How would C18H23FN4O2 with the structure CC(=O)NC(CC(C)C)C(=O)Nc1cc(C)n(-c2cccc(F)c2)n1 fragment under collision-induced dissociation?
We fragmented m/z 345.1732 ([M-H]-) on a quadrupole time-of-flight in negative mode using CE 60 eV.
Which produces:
Abundant (>30%) at m/z 110.0404 154.0989 159.0364.
Less abundant (5-30%) at m/z 82.0660 90.0344 106.0404 189.0719 190.0777.
